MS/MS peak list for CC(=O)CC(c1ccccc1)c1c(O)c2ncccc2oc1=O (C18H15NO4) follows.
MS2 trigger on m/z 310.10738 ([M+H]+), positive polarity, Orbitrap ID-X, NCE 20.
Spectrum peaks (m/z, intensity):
# ProductMz	INTENSITY	assignment
43.01766	36	C2H3O+
147.08002	52	C10H11O+
164.03389	177	C8H6NO3+
252.06543	1000	C15H10NO3+
292.09705	23	C18H14NO3+
310.10767	38	C18H16NO4+
